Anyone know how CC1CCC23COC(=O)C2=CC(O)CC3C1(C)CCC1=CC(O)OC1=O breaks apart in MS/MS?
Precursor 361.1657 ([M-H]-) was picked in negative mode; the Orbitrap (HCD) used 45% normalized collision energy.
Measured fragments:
	57.0341; 7% <C3H5O->
	69.0342; 12% <C4H5O->
	81.0342; 4% <C5H5O->
	83.0499; 41% <C5H7O->
	85.0656; 9% <C5H9O->
	109.0291; 4% <C6H5O2->
	126.0319; 4% <C6H6O3->
	155.0863; 8% <C12H11->
	157.1018; 4% <C12H13->
	187.1122; 6% <C13H15O->
	205.1225; 15% <C13H17O2->
	213.1640; 9% <C16H21->
	215.1791; 4% <C16H23->
	225.1641; 5% <C17H21->
	241.1588; 24% <C17H21O->
	243.1741; 100% <C17H23O->
	259.1683; 4% <C17H23O2->
	273.1852; 6% <C18H25O2->
	287.1637; 66% <C18H23O3->
	361.1625; 8% <C20H25O6->
